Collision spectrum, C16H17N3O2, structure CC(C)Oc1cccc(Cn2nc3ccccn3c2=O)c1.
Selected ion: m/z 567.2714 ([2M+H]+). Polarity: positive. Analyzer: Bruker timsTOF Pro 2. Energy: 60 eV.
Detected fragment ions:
#m/z	Rel. Int.
107.050	1.000
149.097	0.663
242.094	0.246
148.051	0.198
93.066	0.034
79.053	0.024
225.066	0.023
CCS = 221.7
